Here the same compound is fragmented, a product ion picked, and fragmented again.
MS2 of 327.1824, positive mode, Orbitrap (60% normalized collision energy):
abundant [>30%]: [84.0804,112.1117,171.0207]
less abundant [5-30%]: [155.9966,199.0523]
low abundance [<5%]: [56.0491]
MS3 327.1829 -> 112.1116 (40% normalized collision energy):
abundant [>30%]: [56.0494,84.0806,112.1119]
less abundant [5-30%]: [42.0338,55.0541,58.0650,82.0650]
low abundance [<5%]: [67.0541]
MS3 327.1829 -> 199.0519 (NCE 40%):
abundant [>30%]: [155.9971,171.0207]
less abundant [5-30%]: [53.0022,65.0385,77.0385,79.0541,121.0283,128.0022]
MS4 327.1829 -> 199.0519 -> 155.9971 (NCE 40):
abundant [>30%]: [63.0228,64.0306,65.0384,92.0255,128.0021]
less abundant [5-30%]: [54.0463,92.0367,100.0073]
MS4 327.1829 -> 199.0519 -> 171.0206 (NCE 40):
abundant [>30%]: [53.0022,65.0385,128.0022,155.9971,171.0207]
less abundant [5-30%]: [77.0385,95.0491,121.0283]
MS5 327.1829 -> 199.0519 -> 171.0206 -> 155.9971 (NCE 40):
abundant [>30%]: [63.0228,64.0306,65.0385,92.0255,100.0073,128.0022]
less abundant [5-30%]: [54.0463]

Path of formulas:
C17H28ClN2O2+ -(C10H14ClNO2)-> C7H14N+
C17H28ClN2O2+ -(C7H16N2)-> C10H12ClO2+ -(C3H7)-> C7H5ClO2+
C17H28ClN2O2+ -(C7H16N2)-> C10H12ClO2+ -(C2H4)-> C8H8ClO2+ -(CH3)-> C7H5ClO2+
Which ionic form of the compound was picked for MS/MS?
[M+H]+
Elemental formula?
C17H27ClN2O2
Tentative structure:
C(C)Oc1cc(CNCC2CCCN2CC)cc(Cl)c1OC
